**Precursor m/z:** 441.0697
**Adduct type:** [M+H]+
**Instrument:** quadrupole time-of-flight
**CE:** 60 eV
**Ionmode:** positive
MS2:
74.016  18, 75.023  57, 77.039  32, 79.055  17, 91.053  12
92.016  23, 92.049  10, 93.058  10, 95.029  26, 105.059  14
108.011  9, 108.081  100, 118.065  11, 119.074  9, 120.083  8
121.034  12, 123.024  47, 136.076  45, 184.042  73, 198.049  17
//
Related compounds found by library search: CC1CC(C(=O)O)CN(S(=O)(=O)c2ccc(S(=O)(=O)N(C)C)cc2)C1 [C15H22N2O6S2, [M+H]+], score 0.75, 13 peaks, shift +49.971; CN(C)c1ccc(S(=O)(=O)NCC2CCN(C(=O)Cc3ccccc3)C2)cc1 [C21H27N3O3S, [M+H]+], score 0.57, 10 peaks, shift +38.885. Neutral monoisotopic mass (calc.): 440.0624. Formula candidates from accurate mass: C17H17FN4O5S2 (0.0 ppm), C20H22ClO5PS (+2.3 ppm), C14H17N8O3PS2 (+4.9 ppm), C24H16Cl2F2N2 (-7.8 ppm); 361 CHNOPSFCl formulas within 10 ppm. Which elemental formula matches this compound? C17H17FN4O5S2. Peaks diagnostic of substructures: 77.039 = phenyl. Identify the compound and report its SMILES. CN(C)S(=O)(=O)c1ccc(S(=O)(=O)NCc2noc(-c3cccc(F)c3)n2)cc1. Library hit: N4-{[5-(3-fluorophenyl)-1,2,4-oxadiazol-3-yl]methyl}-N1,N1-dimethylbenzene-1,4-disulfonamide.
